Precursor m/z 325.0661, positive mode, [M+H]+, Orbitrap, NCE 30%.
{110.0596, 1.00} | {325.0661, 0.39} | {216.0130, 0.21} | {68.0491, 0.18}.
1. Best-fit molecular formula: C13H17BrN4O
2. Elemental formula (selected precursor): C13H18BrN4O+
3. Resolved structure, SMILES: Cc1noc(C)c1CN1CC(Cn2cc(Br)cn2)C1
